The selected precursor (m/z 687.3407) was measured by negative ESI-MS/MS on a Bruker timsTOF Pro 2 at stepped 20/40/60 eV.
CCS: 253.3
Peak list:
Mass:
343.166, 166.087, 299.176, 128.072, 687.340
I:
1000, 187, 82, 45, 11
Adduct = [2M-H]-
Formula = C19H24N2O4
Precursor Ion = C38H47N4O8-
Fragments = 343.166 C19H23N2O4-, 299.176 C18H23N2O2-, 166.087 C9H12NO2-, 128.072 C6H10NO2-
Smiles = CC(c1ccccc1)N1CC(C(=O)N2CCCC(C(=O)O)C2)CC1=O
